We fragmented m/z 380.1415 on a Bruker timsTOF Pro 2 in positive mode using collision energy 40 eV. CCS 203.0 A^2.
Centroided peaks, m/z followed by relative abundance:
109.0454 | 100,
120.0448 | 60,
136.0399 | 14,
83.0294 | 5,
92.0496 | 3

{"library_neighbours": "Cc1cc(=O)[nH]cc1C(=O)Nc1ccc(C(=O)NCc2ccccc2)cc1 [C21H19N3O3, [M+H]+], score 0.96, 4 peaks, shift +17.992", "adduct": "[M+H]+", "formula": "C21H18FN3O3", "rdbe": "14", "smiles": "c1cc(F)ccc1CNC(=O)c1ccc(NC(=O)c2c[nH]c(=O)cc2C)cc1"}
